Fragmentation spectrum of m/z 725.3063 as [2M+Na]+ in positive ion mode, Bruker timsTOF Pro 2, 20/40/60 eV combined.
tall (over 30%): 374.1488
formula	C20H21N3O3
precursor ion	C40H42N6NaO6+
